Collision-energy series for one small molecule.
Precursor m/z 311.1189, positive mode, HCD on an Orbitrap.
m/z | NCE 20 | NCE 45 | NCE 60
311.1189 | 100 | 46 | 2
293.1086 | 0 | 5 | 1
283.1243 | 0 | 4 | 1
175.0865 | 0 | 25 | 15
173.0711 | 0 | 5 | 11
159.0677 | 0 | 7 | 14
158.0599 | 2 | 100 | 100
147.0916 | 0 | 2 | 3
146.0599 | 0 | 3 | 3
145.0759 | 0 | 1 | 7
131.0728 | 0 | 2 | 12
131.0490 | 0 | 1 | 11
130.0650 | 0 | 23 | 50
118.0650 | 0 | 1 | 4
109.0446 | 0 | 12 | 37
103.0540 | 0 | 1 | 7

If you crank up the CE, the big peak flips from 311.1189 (C18H16FN2O2+) to 158.0599 (C10H8NO+).
1. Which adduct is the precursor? [M+H]+
2. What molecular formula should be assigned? C18H15FN2O2
3. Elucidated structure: O=C(Cc1ccc(F)cc1)NCc1ccc(-c2ccoc2)nc1
